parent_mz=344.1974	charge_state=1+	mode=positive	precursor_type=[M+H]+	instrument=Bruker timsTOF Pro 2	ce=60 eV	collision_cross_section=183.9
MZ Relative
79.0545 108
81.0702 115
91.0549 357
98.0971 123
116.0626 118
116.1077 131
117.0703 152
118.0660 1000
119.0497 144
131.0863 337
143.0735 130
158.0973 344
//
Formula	C19H25N3O3
Precursor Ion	C19H26N3O3+
Fragments	158.0973 C11H12N+, 143.0735 C10H9N+, 118.0660 C8H8N+, 116.1077 C6H14NO+, 91.0549 C7H7+
Rdbe	9
Smiles	Cc1ccc(-c2nc(CCNC(=O)N3CCCC(CO)C3)co2)cc1
